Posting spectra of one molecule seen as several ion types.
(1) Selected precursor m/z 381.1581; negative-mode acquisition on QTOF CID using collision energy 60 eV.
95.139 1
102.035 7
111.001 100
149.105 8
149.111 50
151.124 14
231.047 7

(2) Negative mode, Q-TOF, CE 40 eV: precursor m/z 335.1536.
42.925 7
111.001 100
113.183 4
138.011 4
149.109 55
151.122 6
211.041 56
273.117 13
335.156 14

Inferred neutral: 336.1599 from 381.1581 as [M+HCOO]-; 336.1609 from 335.1536 as [M-H]-
{"formula": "C18H25ClN2O2", "fragments": "from the [M+HCOO]- precursor, 151.124 C9H15N2-; 111.001 C6H4Cl-; 102.035 C7H4N-", "smiles": "CC(O)C(=O)NC(c1ccc(Cl)cc1)C1CC2CCC(C1)N2C"}
